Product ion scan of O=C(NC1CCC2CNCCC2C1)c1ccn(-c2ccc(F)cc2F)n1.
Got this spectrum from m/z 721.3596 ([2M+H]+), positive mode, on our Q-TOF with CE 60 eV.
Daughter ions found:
138.1283  1.00 C9H16N+ / 121.1033  0.12 / 95.0861  0.18 C7H11+
Ion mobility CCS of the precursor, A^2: 275.2
